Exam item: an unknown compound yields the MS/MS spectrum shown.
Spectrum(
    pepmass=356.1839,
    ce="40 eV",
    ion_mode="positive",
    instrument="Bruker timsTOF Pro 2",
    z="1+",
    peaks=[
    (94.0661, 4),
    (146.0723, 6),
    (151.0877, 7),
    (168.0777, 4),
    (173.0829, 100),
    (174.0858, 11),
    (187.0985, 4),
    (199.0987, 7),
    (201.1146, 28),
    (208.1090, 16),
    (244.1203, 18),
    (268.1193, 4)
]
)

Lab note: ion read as [M+H]+, so M = 356.1839 - 1.0073 = 355.1766 Da.
Only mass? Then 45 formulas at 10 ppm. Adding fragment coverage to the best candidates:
C14H22FN7O3 -0.5 ppm, 98%
C15H26N5O3P -2.0 ppm, 98%
C17H21N7O2 +2.7 ppm, 100%
C18H26FNO5 -8.1 ppm, 97%
Fragment-based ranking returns C17H21N7O2; error = +2.7 ppm, RDBE = 11.
Interpreting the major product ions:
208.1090 C10H14N3O2+, loss of C7H8N4
201.1146 C11H13N4+, loss of C6H9N3O2
199.0987 C11H11N4+, loss of C6H11N3O2
187.0985 C10H11N4+, loss of C7H11N3O2
173.0829 C9H9N4+, loss of C8H13N3O2
168.0777 C7H10N3O2+, loss of C10H12N4
146.0723 C8H8N3+, loss of C9H14N4O2
What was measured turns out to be Cc1cn2nccc2c(NC2CCN(c3cc(=O)n(C)c(=O)n3C)C2)n1, i.e. C17H21N7O2.
